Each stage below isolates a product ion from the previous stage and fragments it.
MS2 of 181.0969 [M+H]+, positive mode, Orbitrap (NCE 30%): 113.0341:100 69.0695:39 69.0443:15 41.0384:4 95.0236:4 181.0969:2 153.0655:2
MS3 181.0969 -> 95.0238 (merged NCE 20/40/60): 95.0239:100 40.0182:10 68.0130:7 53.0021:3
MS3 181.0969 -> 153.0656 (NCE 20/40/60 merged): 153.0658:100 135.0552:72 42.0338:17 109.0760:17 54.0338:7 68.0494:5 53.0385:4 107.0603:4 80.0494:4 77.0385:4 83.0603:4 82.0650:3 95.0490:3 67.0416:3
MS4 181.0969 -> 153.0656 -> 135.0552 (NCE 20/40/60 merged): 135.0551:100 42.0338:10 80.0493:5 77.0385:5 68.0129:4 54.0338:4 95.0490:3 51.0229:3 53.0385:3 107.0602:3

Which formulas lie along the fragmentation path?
C9H13N2O2+ -(C5H10O)-> C4H3N2O+
C9H13N2O2+ -(C2H4)-> C7H9N2O2+ -(H2O)-> C7H7N2O+
1. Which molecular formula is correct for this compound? C9H12N2O2
2. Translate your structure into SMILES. O=C(O)c1cnn(C2CCCC2)c1
